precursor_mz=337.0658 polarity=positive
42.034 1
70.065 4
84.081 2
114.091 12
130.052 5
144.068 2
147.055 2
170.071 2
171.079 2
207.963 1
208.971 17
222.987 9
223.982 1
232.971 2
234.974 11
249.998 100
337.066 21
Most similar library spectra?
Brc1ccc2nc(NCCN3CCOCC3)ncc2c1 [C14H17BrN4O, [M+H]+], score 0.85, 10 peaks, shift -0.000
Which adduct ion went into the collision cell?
[M+H]+
Computed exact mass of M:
336.0586
What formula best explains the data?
C14H17BrN4O
Number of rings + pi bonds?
8
Structure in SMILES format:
Brc1cnc(NCCN2CCOCC2)c2ncccc12
Instrument:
Orbitrap ID-X
CE:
stepped or merged NCE 20/30/60
